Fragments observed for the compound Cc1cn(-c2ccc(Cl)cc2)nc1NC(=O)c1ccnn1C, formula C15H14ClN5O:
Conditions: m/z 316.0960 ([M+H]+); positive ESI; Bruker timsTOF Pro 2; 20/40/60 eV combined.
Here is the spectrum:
m/z	I(rel)
83.061	14.6
95.061	2.2
109.041	21.9
111.000	9.1
130.066	3.7
131.073	3.4
138.011	2.6
152.016	3.1
155.061	14.1
162.011	2.3
164.027	4.4
180.057	4.5
181.063	2.4
189.022	5.7
191.038	3.2
206.049	4.2
216.033	29.3
234.044	25.8
298.086	62.7
316.096	100.0
